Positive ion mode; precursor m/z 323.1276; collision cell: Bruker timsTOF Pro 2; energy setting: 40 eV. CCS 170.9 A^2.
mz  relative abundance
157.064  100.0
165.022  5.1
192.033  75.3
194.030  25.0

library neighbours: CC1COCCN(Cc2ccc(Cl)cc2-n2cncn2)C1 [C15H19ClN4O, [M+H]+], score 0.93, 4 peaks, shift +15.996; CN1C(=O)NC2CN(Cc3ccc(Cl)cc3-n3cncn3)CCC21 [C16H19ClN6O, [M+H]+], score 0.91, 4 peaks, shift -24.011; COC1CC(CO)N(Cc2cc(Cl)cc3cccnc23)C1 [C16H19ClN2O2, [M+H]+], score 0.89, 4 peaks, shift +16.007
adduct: [M+H]+
neutral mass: 322.1197
formula: C15H19ClN4O2
fragments: 192.033 C9H7ClN3+
groups: alcohol; methoxy; tertiary amine; benzene ring; pyrrolidine; aryl chloride
smiles: COC1CC(CO)N(Cc2ccc(Cl)cc2-n2cncn2)C1
name: [(2S,4R)-1-{[4-chloro-2-(1H-1,2,4-triazol-1-yl)phenyl]methyl}-4-methoxypyrrolidin-2-yl]methanol
